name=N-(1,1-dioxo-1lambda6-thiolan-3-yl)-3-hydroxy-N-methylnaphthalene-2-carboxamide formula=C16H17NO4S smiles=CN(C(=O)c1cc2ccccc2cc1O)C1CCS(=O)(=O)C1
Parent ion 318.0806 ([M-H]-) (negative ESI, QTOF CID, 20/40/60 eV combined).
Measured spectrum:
115.055 <78> (C9H7-), 143.051 <709> (C10H7O-), 200.073 <1000> (C12H10NO2-), 254.119 <50> (C16H16NO2-), 318.081 <28> (C16H16NO4S-)
CCS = 173.7
